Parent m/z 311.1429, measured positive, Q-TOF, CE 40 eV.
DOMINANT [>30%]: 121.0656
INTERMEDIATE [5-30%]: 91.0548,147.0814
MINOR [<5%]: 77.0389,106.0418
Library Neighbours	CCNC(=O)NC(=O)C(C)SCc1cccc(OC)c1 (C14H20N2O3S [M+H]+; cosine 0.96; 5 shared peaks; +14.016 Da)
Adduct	[M+H]+
Neutral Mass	310.1351
Formula	C15H22N2O3S
Diagnostic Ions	91.0548 = benzyl/tropylium, 77.0389 = phenyl
Smiles	COc1cccc(CSC(C)C(=O)NC(=O)NC(C)C)c1
